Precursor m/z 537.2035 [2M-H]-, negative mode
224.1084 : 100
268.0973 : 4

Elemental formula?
C16H15NO3
Which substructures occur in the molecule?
carboxylic acid, amide, benzene ring
Putative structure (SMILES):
Cc1cccc(C(=O)Nc2cccc(CC(=O)O)c2)c1
Compound:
2-[3-(3-methylbenzamido)phenyl]acetic acid
MS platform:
Bruker timsTOF Pro 2
Energy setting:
40 eV
Collision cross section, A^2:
222.1
